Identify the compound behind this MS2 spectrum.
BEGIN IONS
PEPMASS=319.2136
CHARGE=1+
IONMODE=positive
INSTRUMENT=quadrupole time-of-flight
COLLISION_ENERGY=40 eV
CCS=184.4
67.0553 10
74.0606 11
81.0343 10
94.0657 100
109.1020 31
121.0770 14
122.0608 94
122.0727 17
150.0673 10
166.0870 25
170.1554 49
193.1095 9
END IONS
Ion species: [M+H]+
Calc. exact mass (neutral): 318.2056
Report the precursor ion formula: C17H27N4O2+
Interpreted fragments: 170.1554 C10H20NO+; 122.0608 C7H8NO+; 94.0657 C6H8N+
What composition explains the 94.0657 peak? C6H8N+
Product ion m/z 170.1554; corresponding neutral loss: C7H7N3O
Neutral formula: C17H26N4O2
Unsaturation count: 7
Detected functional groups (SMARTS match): amide, morpholine
Identify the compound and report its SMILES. O=C(C1CCCc2[nH]nnc21)N1CCOC(C2CCCCC2)C1
Best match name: 4-(2-cyclohexylmorpholine-4-carbonyl)-4,5,6,7-tetrahydro-1H-1,2,3-benzotriazole
